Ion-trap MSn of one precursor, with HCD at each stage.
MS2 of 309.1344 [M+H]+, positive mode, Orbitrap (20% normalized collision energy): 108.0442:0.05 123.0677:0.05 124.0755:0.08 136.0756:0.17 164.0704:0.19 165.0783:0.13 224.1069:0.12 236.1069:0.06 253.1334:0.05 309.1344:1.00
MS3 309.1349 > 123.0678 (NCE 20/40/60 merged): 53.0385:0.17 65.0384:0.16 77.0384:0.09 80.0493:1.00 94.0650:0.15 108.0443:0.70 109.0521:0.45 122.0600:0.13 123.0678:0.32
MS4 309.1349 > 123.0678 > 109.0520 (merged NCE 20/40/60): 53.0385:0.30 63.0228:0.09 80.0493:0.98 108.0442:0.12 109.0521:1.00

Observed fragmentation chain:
C17H17N4O2+ -(C10H8N3O)-> C7H9NO+ -(CH2)-> C6H7NO+
State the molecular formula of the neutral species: C17H16N4O2
Structure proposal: COc1ccccc1NC(=O)Cn1cc(-c2ccccc2)nn1
